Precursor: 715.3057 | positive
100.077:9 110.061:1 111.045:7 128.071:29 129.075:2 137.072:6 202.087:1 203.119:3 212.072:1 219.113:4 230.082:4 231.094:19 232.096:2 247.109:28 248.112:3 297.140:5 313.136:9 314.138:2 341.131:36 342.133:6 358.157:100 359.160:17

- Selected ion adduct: [2M+H]+
- Anyone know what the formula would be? C19H20FN3O3
- Formula, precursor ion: C38H41F2N6O6+
- Which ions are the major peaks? 128.071 C6H10NO2+; 100.077 C5H10NO+
- Structural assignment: NC(=O)CCCCC(=O)Nc1cccc(C(=O)Nc2cccc(F)c2)c1
- Compound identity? N'-{3-[(3-fluorophenyl)carbamoyl]phenyl}hexanediamide
- Which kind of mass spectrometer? Bruker timsTOF Pro 2
- Energy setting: 20/40/60 eV combined
- Collision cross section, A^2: 246.7
